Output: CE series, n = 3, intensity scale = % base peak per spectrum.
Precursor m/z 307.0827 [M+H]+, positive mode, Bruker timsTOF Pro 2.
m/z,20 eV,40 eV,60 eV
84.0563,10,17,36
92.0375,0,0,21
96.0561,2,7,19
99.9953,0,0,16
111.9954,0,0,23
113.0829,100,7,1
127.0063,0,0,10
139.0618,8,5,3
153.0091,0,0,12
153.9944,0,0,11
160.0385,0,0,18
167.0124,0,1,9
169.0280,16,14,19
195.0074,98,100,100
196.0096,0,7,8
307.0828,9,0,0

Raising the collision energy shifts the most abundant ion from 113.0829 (C4H9N4+) to 195.0074 (C7H4ClN4O+).
What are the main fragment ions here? 195.0074 C7H4ClN4O+; 169.0280 C6H6ClN4+; 113.0829 C4H9N4+; 96.0561 C4H6N3+; 84.0563 C3H6N3+. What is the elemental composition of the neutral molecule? C11H11ClN8O. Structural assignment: Cn1cnnc1CNC(=O)Nc1nc2cc(Cl)ccn2n1.
